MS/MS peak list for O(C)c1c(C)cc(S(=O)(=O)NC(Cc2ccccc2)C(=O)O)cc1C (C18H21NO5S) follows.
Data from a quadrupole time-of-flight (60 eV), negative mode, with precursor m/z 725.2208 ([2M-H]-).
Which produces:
S over 30%: 199.043. M 5 to 30%: 184.019 214.054 362.106. W up to 5%: 135.082 136.053 147.045.
Ion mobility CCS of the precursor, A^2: 250.3
